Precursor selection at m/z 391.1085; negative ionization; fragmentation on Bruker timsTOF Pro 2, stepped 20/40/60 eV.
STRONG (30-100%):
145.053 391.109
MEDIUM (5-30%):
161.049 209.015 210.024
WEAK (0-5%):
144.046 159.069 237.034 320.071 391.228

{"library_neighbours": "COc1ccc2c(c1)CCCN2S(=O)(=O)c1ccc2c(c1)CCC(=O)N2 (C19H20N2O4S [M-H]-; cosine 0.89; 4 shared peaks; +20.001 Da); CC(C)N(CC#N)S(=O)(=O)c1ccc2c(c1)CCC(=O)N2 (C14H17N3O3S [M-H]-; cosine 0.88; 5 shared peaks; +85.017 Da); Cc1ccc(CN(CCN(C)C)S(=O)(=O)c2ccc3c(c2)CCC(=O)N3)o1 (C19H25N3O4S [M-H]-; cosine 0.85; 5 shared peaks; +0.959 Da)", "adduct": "[M-H]-", "formula": "C17H20N4O5S", "fragments": "320.071 C14H14N3O4S-; 210.024 C9H8NO3S-; 144.046 C9H6NO-", "groups": "lactam; sulfonamide; benzene ring; morpholine", "smiles": "CCc1nnc(C2CN(S(=O)(=O)c3ccc4c(c3)CCC(=O)N4)CCO2)o1"}
